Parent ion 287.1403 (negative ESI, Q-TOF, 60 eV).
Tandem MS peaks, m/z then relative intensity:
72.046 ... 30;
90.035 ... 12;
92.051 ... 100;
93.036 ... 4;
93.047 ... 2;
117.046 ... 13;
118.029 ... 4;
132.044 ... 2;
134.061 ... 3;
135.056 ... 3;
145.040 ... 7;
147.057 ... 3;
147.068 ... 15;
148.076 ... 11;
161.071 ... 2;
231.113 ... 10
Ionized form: [M-H]-
Neutral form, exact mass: 288.1474
Single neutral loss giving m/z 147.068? C7H10NO2
Which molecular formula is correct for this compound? C16H20N2O3
Groups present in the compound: amide; benzene ring
Connectivity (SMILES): CCC(=O)Nc1cccc(C(=O)NC2CC3CCC2O3)c1
Putative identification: N-{7-oxabicyclo[2.2.1]heptan-2-yl}-3-propanamidobenzamide
